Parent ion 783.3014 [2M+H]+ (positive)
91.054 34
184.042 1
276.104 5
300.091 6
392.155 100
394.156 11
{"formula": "C21H21N5OS", "precursor_ion": "C42H43N10O2S2+", "fragments": "392.155 C21H22N5OS+; 300.091 C14H14N5OS+; 91.054 C7H7+", "diagnostic_ions": "91.054 = benzyl/tropylium", "smiles": "c1cc(CSc2nnc(N3CCOCC3)n2Cc2ccccc2)ccc1C#N", "instrument": "Bruker timsTOF Pro 2", "collision_energy": "stepped 20/40/60 eV", "ccs": "269.0"}
